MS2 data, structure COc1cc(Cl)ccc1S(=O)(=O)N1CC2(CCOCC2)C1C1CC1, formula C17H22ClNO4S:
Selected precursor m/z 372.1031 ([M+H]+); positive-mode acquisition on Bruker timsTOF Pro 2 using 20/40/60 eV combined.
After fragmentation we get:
# S (> 30 %)
204.9726 [C7H6ClO3S+]	111.0000 [C6H4Cl+]	233.9991 [C8H9ClNO3S+]	77.0387 [C6H5+]
# M (5–30 %)
157.0056	372.1025 [C17H23ClNO4S+]	125.9872	113.0156 [C6H6Cl+]	105.0703 [C8H9+]
Collision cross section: 180.7
